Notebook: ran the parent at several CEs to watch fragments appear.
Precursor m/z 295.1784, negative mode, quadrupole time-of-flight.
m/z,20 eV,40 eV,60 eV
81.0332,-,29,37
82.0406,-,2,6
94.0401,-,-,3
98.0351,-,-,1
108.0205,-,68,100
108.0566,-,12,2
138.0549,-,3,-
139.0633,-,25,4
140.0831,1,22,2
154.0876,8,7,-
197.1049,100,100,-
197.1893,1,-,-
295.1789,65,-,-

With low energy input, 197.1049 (C8H13N4O2-) is the prominent product ion; with high energy input, 108.0205 (C4H2N3O-) is.
- Which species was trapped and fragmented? [M-H]-
- Identify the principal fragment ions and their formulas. 197.1049 C8H13N4O2-; 140.0831 C6H10N3O-; 139.0633 C5H7N4O-; 108.0566 C5H6N3-; 108.0205 C4H2N3O-; 81.0332 C5H5O-
- Give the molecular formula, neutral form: C14H24N4O3
- Molecular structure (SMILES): COCCn1ccc(NC(=O)CNC(=O)CC(C)(C)C)n1
